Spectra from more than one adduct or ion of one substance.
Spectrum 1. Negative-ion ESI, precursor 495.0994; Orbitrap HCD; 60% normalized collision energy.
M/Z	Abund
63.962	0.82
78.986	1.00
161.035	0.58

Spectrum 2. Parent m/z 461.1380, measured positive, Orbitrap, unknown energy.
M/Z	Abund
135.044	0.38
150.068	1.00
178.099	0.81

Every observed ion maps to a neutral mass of 460.1300 from 495.0994 as [M+Cl]-, 460.1307 from 461.1380 as [M+H]+.
Give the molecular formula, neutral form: C22H24N2O7S. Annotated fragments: from the [M+H]+ precursor, 178.099 C11H14O2+; 150.068 C9H10O2+; 135.044 C8H7O2+. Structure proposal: CCOc1cc(C(CS(C)(=O)=O)N2C(=O)c3cccc(NC(C)=O)c3C2=O)ccc1OC. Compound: Apremilast.
